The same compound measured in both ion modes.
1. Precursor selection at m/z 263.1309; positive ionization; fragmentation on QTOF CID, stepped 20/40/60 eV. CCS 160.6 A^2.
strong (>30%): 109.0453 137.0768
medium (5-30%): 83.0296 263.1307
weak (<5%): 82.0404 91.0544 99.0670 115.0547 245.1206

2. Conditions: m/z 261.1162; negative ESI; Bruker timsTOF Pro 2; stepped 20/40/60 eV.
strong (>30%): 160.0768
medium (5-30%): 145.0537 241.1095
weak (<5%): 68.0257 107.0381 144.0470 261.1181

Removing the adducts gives 262.1236 from 263.1309 as [M+H]+; 262.1235 from 261.1162 as [M-H]-.
- Chemical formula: C13H15FN4O
- Peak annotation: from the [M-H]- precursor, 241.1095 C13H13N4O-; 160.0768 C10H10NO-; 144.0470 C9H6NO-
- Propose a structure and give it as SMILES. CC(C)(C(=O)NCc1nnc[nH]1)c1ccccc1F
